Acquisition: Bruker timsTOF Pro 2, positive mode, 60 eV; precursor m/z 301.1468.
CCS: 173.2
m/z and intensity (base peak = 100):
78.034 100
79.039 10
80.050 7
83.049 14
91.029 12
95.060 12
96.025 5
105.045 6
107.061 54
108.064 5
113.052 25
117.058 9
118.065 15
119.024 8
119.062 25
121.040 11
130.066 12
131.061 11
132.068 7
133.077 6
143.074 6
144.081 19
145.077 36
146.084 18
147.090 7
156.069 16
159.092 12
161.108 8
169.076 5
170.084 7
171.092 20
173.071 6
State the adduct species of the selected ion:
[M+H]+
Give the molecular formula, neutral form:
C16H17FN4O
functional_groups:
amide; pyridine; pyrrolidine; aryl fluoride
Q: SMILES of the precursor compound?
CC1CN(c2ccccn2)CC1C(=O)Nc1ccncc1F
